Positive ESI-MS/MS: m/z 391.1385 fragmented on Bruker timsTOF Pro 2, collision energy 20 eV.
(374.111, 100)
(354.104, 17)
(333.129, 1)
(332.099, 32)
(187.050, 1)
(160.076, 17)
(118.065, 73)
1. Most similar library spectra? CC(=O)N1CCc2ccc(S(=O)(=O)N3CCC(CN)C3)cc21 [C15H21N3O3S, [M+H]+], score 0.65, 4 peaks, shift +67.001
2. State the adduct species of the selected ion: [M+NH4]+
3. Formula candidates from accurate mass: C14H20FN5O2S2 (+1.2 ppm), C19H14F3N3O2 (+2.3 ppm), C10H21Cl2F4N5O (-3.4 ppm), C18H22ClF2NOS (-8.6 ppm); 120 CHNOPSFCl formulas within 10 ppm
4. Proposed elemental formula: C19H14F3N3O2
5. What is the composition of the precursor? C19H18F3N4O2+
6. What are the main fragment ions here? 374.111 C19H15F3N3O2+, 332.099 C17H13F3N3O+, 118.065 C8H8N+
7. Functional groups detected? amide, benzene ring, aryl fluoride
8. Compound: 1-[(2S)-2-{3-[difluoro(4-fluorophenyl)methyl]-1,2,4-oxadiazol-5-yl}-2,3-dihydro-1H-indol-1-yl]ethan-1-one
9. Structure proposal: CC(=O)N1c2ccccc2CC1c1nc(C(F)(F)c2ccc(F)cc2)no1
